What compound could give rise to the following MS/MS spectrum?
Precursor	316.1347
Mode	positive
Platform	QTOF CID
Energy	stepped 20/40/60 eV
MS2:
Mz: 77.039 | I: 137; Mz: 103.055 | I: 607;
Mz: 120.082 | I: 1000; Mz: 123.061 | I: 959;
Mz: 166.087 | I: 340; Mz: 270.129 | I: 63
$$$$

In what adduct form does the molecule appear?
[M+H]+
Neutral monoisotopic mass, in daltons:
315.1271
Formula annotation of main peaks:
270.129 C17H17FNO+, 123.061 C8H8F+, 77.039 C6H5+
m/z 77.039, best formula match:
C6H5+
Give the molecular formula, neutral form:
C18H18FNO3
In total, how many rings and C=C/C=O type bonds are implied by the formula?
10
Compound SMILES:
CC(C(=O)NC(Cc1ccccc1)C(=O)O)c1ccccc1F
